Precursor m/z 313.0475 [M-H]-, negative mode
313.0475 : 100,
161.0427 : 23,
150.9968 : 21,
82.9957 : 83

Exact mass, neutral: 314.0548
Formula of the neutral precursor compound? C16H14N2OS2
Which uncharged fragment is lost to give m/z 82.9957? C12H10N2OS
Can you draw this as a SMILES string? Cc1ccc(C)c(-c2csc(NC(=O)c3cccs3)n2)c1
Name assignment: N-[4-(2,5-dimethylphenyl)-1,3-thiazol-2-yl]thiophene-2-carboxamide
Which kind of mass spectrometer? Orbitrap ID-X
Collision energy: NCE 20/45/60 merged
